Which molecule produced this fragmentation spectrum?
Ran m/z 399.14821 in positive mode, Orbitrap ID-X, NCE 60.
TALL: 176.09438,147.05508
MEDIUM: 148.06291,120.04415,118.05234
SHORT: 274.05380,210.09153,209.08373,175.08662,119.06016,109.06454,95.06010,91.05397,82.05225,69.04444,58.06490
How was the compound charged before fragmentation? [M+H]+. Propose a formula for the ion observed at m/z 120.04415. C7H6NO+. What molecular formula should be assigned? C20H22N4O3S. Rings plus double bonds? 12. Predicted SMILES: Cc1ccc(S(=O)(=O)Nc2ccccc2C(=O)NCCCn2ccnc2)cc1.
